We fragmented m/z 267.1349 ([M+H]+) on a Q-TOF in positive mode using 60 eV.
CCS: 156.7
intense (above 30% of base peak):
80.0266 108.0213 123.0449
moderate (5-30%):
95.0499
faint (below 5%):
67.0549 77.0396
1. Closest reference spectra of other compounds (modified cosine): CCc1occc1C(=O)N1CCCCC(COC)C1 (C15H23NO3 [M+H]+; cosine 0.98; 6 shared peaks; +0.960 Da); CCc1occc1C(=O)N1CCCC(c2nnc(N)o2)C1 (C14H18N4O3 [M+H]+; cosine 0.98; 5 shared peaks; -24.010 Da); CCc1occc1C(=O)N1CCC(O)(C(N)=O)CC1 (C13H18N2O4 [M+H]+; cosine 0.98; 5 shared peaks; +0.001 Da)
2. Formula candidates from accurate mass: C13H18N2O4 (+3.6 ppm), C13H19ClN4 (-8.3 ppm), C14H19FN2S (+8.7 ppm); 17 CHNOPSFCl formulas within 10 ppm
3. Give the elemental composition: C13H18N2O4
4. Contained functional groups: amide, alcohol, piperidine, furan
5. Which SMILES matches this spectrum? CCc1occc1C(=O)N1CCCC(O)(C(N)=O)C1
